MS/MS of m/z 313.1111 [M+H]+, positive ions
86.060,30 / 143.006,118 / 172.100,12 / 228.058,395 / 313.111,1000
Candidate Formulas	C15H18ClFN2O2 (-0.8 ppm), C9H13FN10S (+2.8 ppm), C8H18ClFN8S (-3.0 ppm); 24 CHNOPSFCl formulas within 5 ppm
Formula	C15H18ClFN2O2
Fragments	228.058 C11H12ClFNO+; 143.006 C7H5ClF+; 86.060 C4H8NO+
Smiles	C1CC1NC(=O)C1CN(Cc2c(F)cccc2Cl)CCO1
Instrument	Orbitrap ID-X
Collision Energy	NCE 20%
